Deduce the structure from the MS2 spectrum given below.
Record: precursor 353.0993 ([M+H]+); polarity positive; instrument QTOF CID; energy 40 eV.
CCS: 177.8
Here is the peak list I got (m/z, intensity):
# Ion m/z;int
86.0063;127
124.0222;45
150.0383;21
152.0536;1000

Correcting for [M+H]+, the parent compound comes out at 353.0993 - 1.0073 = 352.0920 Da.
formula_candidates=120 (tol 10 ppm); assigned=C16H20N2O3S2; error=+1.4 ppm; rdbe=8
Fragment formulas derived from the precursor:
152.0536 C8H10NS+, loss of C8H11NO3S
124.0222 C6H6NS+, loss of C10H15NO3S
86.0063 C3H4NS+, loss of C13H17NO3S
Note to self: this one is COCc1cccc(S(=O)(=O)NC2(c3nccs3)CCCC2)c1, C16H20N2O3S2.
